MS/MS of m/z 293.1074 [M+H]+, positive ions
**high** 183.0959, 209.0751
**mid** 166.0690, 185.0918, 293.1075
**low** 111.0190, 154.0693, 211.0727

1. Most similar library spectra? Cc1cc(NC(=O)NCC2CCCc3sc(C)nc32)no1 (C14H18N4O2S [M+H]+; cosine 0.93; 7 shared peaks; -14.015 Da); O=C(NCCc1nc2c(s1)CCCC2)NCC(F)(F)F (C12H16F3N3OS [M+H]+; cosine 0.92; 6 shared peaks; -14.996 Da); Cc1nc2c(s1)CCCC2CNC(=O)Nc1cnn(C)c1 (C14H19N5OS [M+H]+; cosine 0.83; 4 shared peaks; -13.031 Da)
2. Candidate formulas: C14H22Cl2O2 (+1.5 ppm), C13H16N4O2S (+2.5 ppm), C10H20ClF3N2S (+4.6 ppm), C7H19Cl2FN6O (+6.8 ppm); 40 CHNOPSFCl formulas within 10 ppm
3. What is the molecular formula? C13H16N4O2S
4. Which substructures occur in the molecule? urea, thiazole
5. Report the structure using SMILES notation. Cc1nc2c(s1)CCCC2CNC(=O)Nc1ccon1
6. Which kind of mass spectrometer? Bruker timsTOF Pro 2
7. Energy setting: 20 eV
8. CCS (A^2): 164.4
